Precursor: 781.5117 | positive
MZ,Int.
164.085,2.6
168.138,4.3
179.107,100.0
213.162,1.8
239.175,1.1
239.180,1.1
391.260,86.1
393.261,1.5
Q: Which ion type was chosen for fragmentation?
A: [2M+H]+
Q: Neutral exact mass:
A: 390.2519
Q: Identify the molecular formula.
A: C22H34N2O4
Q: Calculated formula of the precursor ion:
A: C44H69N4O8+
Q: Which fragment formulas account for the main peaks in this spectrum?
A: 391.260 C22H35N2O4+; 179.107 C11H15O2+; 168.138 C10H18NO+
Q: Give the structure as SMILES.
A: COc1cc(C)c(C(C)NC(=O)CN2CCOC3(CCCCC3)C2)cc1OC
Q: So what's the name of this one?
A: N-[1-(4,5-dimethoxy-2-methylphenyl)ethyl]-2-{1-oxa-4-azaspiro[5.5]undecan-4-yl}acetamide
Q: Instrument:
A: Bruker timsTOF Pro 2
Q: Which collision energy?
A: stepped 20/40/60 eV
Q: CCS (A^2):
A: 280.5
